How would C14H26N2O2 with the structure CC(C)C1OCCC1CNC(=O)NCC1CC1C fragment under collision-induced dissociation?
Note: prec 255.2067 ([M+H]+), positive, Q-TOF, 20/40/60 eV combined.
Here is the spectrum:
        mz      Abund      label
--------------------------------
  144.1386        100   C8H18NO+
  255.2073         98 C14H27N2O2+
  109.1018         92     C8H13+
  127.1124         30    C8H15O+
  170.1185         19  C9H16NO2+
   86.0969         17    C5H12N+
   83.0862         15     C6H11+
   81.0705         12      C6H9+
  129.1026         11  C6H13N2O+
  126.1281          9    C8H16N+
   79.0548          6      C6H7+
  141.1026          5  C7H13N2O+
  187.1444          4 C9H19N2O2+
   67.0551          3      C5H7+
  107.0862          3     C8H11+
  237.1962          3 C14H25N2O+
   77.0396          3      C6H5+
Collision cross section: 162.9
